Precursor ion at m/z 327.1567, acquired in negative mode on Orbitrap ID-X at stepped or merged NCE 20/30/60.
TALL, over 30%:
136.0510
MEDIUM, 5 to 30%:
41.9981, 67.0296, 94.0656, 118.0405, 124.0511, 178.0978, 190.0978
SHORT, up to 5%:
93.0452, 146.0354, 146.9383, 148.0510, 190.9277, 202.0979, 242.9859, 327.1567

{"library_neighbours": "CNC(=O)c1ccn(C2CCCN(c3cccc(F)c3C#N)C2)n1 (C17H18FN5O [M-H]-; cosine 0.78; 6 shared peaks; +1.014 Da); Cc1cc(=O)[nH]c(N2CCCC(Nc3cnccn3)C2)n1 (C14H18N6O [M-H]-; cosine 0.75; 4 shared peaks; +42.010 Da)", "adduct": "[M-H]-", "formula": "C16H20N6O2", "fragments": "136.0510 C6H6N3O-, 124.0511 C5H6N3O-, 118.0405 C6H4N3-, 67.0296 C3H3N2-, 41.9981 CNO-", "groups": "amide; pyridine; piperidine; pyrazole", "smiles": "CNC(=O)c1ccn(C2CCCN(c3ccncc3C(N)=O)C2)n1"}
